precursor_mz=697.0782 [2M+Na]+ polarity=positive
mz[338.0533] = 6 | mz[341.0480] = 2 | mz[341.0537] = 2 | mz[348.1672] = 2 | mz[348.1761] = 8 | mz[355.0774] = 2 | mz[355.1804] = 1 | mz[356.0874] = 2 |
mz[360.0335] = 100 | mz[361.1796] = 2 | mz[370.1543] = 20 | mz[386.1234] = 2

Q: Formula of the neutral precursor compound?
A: C15H15NO4S2
Q: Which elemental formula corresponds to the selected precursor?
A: C30H30N2NaO8S4+
Q: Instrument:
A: Bruker timsTOF Pro 2
Q: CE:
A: 20 eV
Q: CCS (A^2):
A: 245.7
